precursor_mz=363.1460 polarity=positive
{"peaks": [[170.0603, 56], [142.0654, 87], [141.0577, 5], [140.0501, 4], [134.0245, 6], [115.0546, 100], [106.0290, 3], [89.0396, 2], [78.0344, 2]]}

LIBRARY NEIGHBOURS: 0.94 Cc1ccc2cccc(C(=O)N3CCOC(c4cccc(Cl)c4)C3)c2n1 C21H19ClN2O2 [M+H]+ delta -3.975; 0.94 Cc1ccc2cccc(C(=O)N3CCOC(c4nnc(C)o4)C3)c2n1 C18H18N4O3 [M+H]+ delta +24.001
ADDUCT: [M+H]+
CANDIDATE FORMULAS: C20H18N4O3 (+2.3 ppm), C13H28Cl2N2O5 (+3.3 ppm), C15H18F4N4O2 (+5.9 ppm), C25H18N2O (-8.8 ppm), C13H25ClF2N2O5 (-9.1 ppm); 95 CHNOPSFCl formulas within 10 ppm
FORMULA: C20H18N4O3
GROUPS: amide, benzene ring, pyridine, pyrrolidine
SMILES: Cc1ccc2cccc(C(=O)N3CC4CC3C4c3ocnc3C(N)=O)c2n1
INSTRUMENT: Bruker timsTOF Pro 2
COLLISION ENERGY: 60 eV
CCS: 174.8
